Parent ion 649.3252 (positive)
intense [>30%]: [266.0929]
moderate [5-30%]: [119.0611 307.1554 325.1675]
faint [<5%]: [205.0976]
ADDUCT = [2M+H]+
FORMULA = C18H20N4O2
FRAGMENTS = 325.1675 C18H21N4O2+; 307.1554 C18H19N4O+; 266.0929 C15H12N3O2+; 119.0611 C7H7N2+
SMILES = c1cc(NC(=O)c2ccnc(C3CC3)n2)cc(C(=O)N(C)CC)c1
INSTRUMENT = Bruker timsTOF Pro 2
COLLISION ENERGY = 60 eV
CCS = 252.2
